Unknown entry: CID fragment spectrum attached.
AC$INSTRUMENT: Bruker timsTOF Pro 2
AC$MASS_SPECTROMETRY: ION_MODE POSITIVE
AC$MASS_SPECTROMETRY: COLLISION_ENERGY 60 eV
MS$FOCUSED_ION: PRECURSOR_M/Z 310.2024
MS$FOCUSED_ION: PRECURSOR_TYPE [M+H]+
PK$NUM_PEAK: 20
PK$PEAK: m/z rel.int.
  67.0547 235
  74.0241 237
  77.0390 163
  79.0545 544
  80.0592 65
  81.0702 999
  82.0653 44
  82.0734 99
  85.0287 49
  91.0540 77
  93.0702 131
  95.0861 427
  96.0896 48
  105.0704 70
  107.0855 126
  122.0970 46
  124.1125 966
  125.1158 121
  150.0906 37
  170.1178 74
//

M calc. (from [M+H]+): 310.2024 - 1.0073 = 309.1951 Da
A 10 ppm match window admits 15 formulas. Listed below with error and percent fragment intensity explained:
C18H23N5 -0.7 ppm, 85%
C17H27NO4 +3.6 ppm, 92%
C15H24FN5O -4.4 ppm, 86%
C17H28ClN3 -6.6 ppm, 84%
C18H28FNS +8.0 ppm, 84%
We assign C17H27NO4, which fits the MS/MS peaks best (+3.6 ppm; RDBE = 5).
Top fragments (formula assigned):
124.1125 C8H14N+, loss of C9H14O4
107.0855 C8H11+, loss of C9H17NO4
95.0861 C7H11+, loss of C10H17NO4
93.0702 C7H9+, loss of C10H19NO4
81.0702 C6H9+, loss of C11H19NO4
79.0545 C6H7+, loss of C11H21NO4
77.0390 C6H5+, loss of C11H23NO4
74.0241 C2H4NO2+, loss of C15H24O2
67.0547 C5H7+, loss of C12H21NO4
Putative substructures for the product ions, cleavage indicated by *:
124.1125 *C1CC2CCCCC2N1*
95.0861 *CC1CCCCC1*
93.0702 *CC1CCCCC1*
81.0702 *C1CCCCC1*
Pretty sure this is 1-[3-(5-methyloxolan-2-yl)propanoyl]-octahydro-1H-indole-2-carboxylic acid, C17H27NO4, SMILES CC1CCC(CCC(=O)N2C(C(=O)O)CC3CCCCC32)O1.
